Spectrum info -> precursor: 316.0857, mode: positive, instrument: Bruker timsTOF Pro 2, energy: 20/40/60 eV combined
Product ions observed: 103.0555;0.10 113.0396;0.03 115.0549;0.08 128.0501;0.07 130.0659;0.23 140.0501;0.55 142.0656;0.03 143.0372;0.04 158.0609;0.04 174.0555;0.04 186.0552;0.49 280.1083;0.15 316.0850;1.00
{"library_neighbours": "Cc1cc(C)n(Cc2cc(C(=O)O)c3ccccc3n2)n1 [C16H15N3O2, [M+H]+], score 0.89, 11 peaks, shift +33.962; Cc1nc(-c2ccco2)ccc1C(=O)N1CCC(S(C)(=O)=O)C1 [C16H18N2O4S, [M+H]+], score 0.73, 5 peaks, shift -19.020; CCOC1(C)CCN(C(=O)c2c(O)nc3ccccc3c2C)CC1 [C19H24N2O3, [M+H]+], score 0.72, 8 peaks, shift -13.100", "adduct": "[M+H]+", "candidate_formulas": "C9H13F4N5OS (+2.3 ppm), C16H14ClN3O2 (+3.1 ppm), C11H15Cl2N7 (+5.8 ppm), C19H10FN3O (-7.5 ppm); 54 CHNOPSFCl formulas within 10 ppm", "formula": "C16H14ClN3O2", "fragments": "186.0552 C11H8NO2+, 140.0501 C10H6N+, 130.0659 C9H8N+", "smiles": "Cc1nn(Cc2cc(C(=O)O)c3ccccc3n2)c(C)c1Cl"}
